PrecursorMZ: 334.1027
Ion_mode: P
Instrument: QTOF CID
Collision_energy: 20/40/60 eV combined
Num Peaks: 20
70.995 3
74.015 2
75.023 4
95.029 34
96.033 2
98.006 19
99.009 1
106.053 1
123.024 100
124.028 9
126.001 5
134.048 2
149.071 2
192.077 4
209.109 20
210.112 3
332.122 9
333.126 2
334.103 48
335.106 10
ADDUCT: [M+H]+
NEUTRAL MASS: 333.0947
FORMULA: C16H16FN3O2S
RDBE: 10
SMILES: O=C(Cc1cscn1)N1CCN(C(=O)c2ccc(F)cc2)CC1
